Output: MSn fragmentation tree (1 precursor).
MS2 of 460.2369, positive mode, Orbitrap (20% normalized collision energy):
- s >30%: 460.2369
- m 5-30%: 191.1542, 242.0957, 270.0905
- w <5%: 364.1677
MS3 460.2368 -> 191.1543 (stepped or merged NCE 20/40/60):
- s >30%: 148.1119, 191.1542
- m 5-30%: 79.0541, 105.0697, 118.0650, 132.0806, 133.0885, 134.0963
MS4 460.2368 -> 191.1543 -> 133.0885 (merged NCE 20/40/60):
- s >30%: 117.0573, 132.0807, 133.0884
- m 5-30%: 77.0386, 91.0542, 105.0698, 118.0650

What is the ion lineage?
C23H34N5O3S+ -(C11H15N3O3S)-> C12H19N2+ -(C3H8N)-> C9H11N+
Question: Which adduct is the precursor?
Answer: [M+H]+
Question: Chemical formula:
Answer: C23H33N5O3S
Question: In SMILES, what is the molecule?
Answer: CCn1cnc(S(=O)(=O)N2CCC(C(=O)N3CCN(c4cc(C)ccc4C)CC3)CC2)c1
Question: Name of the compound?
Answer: 1-(2,5-DIMETHYLPHENYL)-4-{1-[(1-ETHYL-1H-IMIDAZOL-4-YL)SULFONYL]PIPERIDINE-4-CARBONYL}PIPERAZINE
